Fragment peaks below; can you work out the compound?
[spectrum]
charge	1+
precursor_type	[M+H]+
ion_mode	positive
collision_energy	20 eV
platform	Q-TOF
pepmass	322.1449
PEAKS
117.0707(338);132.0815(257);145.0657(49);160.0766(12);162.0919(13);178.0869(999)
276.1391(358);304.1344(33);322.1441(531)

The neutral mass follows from [M+H]+ as 322.1449 - 1.0073 = 321.1376 Da.
There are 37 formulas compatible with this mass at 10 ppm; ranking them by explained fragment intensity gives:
C17H20FNO4 0.0 ppm, 100%
C8H22F2N5O4P -0.4 ppm, 100%
C20H19NO3 +3.5 ppm, 100%
C14H20N5O2P +6.7 ppm, 100%
C13H16FN7O2 +8.3 ppm, 100%
Coverage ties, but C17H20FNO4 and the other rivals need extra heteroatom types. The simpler C20H19NO3 is right (+3.5 ppm; RDBE 12).
Peak-by-peak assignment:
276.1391 C19H18NO+, loss of formic acid (or H2O + CO) (CH2O2)
178.0869 C10H12NO2+, loss of C10H8O
145.0657 C10H9O+, loss of C10H11NO2
132.0815 C9H10N+, loss of C11H10O3
117.0707 C9H9+, loss of C11H11NO3
Correct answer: O=C(O)C1CN(C(=O)C2Cc3ccccc3C2)Cc2ccccc21 with formula C20H19NO3
